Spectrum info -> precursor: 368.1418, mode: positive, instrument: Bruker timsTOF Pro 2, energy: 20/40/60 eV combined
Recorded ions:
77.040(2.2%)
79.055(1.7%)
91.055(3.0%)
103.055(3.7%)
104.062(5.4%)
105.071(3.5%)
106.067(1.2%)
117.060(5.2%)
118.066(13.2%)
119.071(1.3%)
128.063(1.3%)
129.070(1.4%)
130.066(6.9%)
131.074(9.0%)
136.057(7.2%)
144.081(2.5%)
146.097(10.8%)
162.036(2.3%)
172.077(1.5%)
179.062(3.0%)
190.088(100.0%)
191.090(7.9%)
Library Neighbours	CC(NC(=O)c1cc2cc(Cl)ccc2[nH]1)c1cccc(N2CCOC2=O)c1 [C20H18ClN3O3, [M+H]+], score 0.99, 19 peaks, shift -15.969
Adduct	[M+H]+
Formula	C20H18FN3O3
Precursor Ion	C20H19FN3O3+
Smiles	C1(=O)OCCN1c1cccc(C(C)NC(=O)c2cc3cc(F)ccc3[nH]2)c1
